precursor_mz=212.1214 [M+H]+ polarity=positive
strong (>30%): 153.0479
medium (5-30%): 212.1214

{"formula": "C10H17N3S", "precursor_ion": "C10H18N3S+", "fragments": "153.0479 C7H9N2S+", "smiles": "CCCNC1CCc2nc(N)sc2C1", "instrument": "Orbitrap ID-X", "collision_energy": "NCE 20"}
